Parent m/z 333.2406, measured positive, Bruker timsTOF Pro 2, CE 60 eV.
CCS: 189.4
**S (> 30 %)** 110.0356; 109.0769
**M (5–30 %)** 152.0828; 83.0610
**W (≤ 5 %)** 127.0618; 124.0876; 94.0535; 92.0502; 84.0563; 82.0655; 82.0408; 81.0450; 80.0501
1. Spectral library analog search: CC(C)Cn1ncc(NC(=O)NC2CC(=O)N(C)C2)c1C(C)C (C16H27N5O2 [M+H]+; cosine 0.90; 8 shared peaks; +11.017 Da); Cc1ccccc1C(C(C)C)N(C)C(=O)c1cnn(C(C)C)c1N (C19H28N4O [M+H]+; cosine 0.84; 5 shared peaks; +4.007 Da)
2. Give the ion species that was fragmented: [M+H]+
3. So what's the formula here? C17H28N6O
4. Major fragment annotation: 152.0828 C7H10N3O+; 110.0356 C4H4N3O+; 109.0769 C6H9N2+; 83.0610 C4H7N2+
5. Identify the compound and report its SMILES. CCCn1cc(NC(=O)NC(C)c2cn(C(C)(C)C)nc2C)cn1
